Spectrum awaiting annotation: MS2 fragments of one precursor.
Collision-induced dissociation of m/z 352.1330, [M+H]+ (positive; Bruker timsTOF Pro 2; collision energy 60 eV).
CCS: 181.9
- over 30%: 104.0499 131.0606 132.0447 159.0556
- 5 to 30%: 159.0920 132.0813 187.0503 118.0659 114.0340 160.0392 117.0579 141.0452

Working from [M+H]+: M = 352.1330 - 1.0073 = 351.1257 Da.
There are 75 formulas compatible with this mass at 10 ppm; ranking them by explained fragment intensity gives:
C14H15F2N7O2 +0.6 ppm, 100%
C15H19FN5O2P -0.9 ppm, 100%
C16H21N3O4S +1.3 ppm, 100%
C17H14FN7O +3.8 ppm, 100%
Coverage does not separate C16H21N3O4S from C14H15F2N7O2; the formula is C16H21N3O4S (+1.3 ppm, RDBE 8).
Product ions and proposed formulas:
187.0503 C10H7N2O2+, loss of C6H15NO2S
159.0920 C10H11N2+, loss of C6H11NO4S
159.0556 C9H7N2O+, loss of C7H15NO3S
141.0452 C9H5N2+, loss of C7H17NO4S
118.0659 C8H8N+, loss of C8H14N2O4S
117.0579 C8H7N+, loss of C8H15N2O4S
114.0340 C8H4N+, loss of C8H18N2O4S
Conclusion: 6-(diethylsulfamoyl)-N-ethyl-2-hydroxyquinoline-4-carboxamide, C16H21N3O4S, CCNC(=O)c1cc(O)nc2ccc(S(=O)(=O)N(CC)CC)cc12.
